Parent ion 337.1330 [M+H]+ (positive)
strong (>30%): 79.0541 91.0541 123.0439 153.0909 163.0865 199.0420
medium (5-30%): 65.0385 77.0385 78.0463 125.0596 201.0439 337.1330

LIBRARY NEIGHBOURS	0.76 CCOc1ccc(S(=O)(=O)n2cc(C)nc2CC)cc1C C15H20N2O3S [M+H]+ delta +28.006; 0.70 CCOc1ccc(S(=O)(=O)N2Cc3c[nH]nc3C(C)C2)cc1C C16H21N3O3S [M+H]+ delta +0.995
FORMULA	C15H20N4O3S
PRECURSOR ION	C15H21N4O3S+
DIAGNOSTIC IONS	77.0385 = phenyl
SMILES	CCOc1ccc(S(=O)(=O)N2CCC(n3nccn3)C2)cc1C
INSTRUMENT	Orbitrap ID-X, MSn scans merged into one pseudo-MS2
COLLISION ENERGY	merged NCE 20/30/40/60
